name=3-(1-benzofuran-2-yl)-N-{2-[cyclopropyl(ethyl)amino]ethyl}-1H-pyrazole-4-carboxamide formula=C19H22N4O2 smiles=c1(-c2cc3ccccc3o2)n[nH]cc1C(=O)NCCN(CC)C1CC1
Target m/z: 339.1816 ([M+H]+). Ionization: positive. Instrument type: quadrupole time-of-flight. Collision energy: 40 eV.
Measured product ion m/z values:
112.1129	2
155.0498	3
155.0616	3
156.0458	6
182.0714	13
183.0564	4
184.0401	4
210.0667	82
211.0508	100
254.0928	95
